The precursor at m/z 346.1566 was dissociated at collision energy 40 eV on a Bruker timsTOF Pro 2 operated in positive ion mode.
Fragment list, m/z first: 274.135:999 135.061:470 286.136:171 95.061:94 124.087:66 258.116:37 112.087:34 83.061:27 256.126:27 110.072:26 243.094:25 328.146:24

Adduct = [M+H]+
Formula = C18H20FN3O3
Name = 3-[4-(5-fluoro-2,3-dihydro-1H-indene-1-amido)-3,5-dimethyl-1H-pyrazol-1-yl]propanoic acid
Smiles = Cc1nn(CCC(=O)O)c(C)c1NC(=O)C1CCc2cc(F)ccc21
